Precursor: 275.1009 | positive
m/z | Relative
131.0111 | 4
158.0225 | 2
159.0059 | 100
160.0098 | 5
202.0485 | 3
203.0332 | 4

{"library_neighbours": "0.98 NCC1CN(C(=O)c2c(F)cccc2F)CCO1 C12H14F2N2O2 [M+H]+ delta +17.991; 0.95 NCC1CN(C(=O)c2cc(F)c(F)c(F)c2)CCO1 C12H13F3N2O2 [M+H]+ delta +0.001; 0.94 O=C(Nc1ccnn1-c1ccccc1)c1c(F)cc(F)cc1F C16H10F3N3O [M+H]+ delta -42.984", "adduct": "[M+H]+", "formula": "C12H13F3N2O2", "smiles": "c1(C(=O)N2CCOC(CN)C2)c(F)cc(F)cc1F", "instrument": "Bruker timsTOF Pro 2", "collision_energy": "40 eV", "ccs": "155.1"}
